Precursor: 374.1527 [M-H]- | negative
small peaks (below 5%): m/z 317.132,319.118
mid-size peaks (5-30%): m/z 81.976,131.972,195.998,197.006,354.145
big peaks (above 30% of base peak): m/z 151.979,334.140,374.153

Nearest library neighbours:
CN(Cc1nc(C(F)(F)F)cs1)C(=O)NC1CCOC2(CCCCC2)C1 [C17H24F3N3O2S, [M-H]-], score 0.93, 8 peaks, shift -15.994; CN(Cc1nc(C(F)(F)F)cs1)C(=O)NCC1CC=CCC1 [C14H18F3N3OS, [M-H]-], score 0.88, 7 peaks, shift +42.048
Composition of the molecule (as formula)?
C17H24F3N3OS
Interpreted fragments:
334.140 C17H21FN3OS-; 151.979 C4HF3NS-; 81.976 C3NS-
Anyone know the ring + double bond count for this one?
6
Assigned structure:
CN(Cc1nc(C(F)(F)F)cs1)C(=O)NC1CCCC12CCCCC2
Instrument:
Bruker timsTOF Pro 2
Which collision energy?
stepped 20/40/60 eV
Collision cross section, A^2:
182.6
